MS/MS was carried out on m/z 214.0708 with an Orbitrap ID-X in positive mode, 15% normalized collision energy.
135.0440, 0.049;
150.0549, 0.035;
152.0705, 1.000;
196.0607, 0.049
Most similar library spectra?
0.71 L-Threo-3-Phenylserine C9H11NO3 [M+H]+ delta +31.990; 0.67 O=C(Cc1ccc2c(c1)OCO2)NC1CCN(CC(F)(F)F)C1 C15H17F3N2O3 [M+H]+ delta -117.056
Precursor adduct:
[M+H]+
Assigned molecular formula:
C9H11NO5
Fragment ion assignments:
196.0607 C9H10NO4+; 152.0705 C8H10NO2+; 150.0549 C8H8NO2+; 135.0440 C8H7O2+
Structural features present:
carboxylic acid, phenol, alcohol, primary amine, benzene ring
Write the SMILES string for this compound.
NC(C(=O)O)C(O)c1ccc(O)c(O)c1
Common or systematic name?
droxidopa
